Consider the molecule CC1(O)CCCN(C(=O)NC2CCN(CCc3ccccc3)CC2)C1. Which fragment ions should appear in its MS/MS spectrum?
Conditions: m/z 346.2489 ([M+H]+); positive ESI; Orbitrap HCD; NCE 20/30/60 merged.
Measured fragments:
strong (>30%): 105.0696 231.1494 346.2487
medium (5-30%): 98.0961 116.1068 188.1433
weak (<5%): 70.0648 139.0864
